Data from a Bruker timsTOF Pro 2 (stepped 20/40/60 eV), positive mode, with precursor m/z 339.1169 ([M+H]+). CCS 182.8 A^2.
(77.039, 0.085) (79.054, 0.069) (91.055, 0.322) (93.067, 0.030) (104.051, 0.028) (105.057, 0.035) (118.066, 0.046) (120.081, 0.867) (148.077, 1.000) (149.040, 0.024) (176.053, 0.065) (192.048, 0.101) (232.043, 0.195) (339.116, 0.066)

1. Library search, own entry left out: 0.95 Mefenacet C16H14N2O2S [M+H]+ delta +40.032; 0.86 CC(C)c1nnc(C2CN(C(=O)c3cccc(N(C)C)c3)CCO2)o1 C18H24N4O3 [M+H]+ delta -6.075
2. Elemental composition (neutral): C19H18N2O2S
3. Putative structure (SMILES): c1sc(=O)n(CC(=O)N(C)c2ccccc2)c1-c1ccc(C)cc1
4. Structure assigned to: N-methyl-2-[4-(4-methylphenyl)-2-oxo-2,3-dihydro-1,3-thiazol-3-yl]-N-phenylacetamide
